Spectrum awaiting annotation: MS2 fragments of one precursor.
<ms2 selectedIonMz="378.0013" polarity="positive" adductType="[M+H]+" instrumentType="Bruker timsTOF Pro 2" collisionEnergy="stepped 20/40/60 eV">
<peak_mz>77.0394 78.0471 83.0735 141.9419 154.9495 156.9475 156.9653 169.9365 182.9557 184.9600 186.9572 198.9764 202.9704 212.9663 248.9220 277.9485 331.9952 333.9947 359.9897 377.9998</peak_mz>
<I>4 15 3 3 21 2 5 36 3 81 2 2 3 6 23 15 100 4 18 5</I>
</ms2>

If [M+H]+ is correct, the neutral compound is 378.0013 - 1.0073 = 376.9940 Da.
Elemental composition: C13H16BrNO5S, +2.0 ppm, RDBE 6.
Consistent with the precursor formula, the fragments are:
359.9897 C13H15BrNO4S+, loss of water (H2O)
331.9952 C12H15BrNO3S+, loss of formic acid (or H2O + CO) (CH2O2)
277.9485 C8H9BrNO3S+, loss of C5H8O2
248.9220 C7H6BrO3S+, loss of C6H11NO2
184.9600 C7H6BrO+, loss of C6H11NO4S
169.9365 C6H3BrO+, loss of C7H14NO4S
156.9653 C6H6Br+, loss of C7H11NO5S
154.9495 C6H4Br+, loss of C7H13NO5S
78.0471 C6H6+, loss of C7H11BrNO5S
Substructures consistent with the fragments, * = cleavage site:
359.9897 *C(=O)C1CCCN(S(=O)(=O)c2cc(Br)cc(OC)c2)C1
331.9952 *C1CCCN(S(=O)(=O)c2cc(Br)cc(OC)c2)C1
248.9220 *S(=O)(=O)c1cc(Br)cc(OC)c1
184.9600 *c1cc(Br)cc(OC)c1
Correct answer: COc1cc(Br)cc(S(=O)(=O)N2CCCC(C(=O)O)C2)c1 with formula C13H16BrNO5S
